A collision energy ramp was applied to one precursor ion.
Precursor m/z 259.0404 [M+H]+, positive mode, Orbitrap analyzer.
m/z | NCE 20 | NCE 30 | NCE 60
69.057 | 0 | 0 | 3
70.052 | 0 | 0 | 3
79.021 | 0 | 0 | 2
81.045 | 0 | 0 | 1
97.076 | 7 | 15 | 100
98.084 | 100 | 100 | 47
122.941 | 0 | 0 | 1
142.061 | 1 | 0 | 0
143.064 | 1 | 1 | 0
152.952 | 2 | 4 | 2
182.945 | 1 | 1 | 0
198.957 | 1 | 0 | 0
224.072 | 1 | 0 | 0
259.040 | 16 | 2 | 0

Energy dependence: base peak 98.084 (C5H10N2+) at low CE -> 97.076 (C5H9N2+) at high CE.
- Assign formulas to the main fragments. 98.084 C5H10N2+; 97.076 C5H9N2+
- What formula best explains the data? C11H12Cl2N2O
- Class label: Benzenoids > Benzene and substituted derivatives > Halobenzenes
- Identity: Lofexidine
- Give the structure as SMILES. C1(C(C)Oc2c(Cl)cccc2Cl)=NCCN1
